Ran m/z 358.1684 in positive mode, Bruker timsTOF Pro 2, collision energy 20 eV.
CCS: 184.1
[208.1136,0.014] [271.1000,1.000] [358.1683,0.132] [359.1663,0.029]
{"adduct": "[M+H]+", "candidate_formulas": "C10H22ClF2N9O (+2.1 ppm), C18H20FN5O2 (+2.9 ppm), C13H26F2N3O4P (-5.0 ppm), C11H25FN5O5P (+9.5 ppm); 53 CHNOPSFCl formulas within 10 ppm", "formula": "C18H20FN5O2", "fragments": "271.1000 C14H12FN4O+", "groups": "tertiary amine; benzene ring; morpholine; pyrimidine; aryl fluoride", "smiles": "Cc1noc2ncnc(NCC(c3cccc(F)c3)N3CCOCC3)c12"}
